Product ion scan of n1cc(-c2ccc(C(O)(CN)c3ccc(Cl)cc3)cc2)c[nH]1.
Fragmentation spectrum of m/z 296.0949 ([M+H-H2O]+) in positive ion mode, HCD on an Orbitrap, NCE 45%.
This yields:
abundant, 30-100% at m/z 117.0572	125.0152	145.0761	217.0892	244.1003.
less abundant, 5-30% at m/z 118.0650	152.0262	157.0761	225.0473	243.0925	279.0695	296.0959.
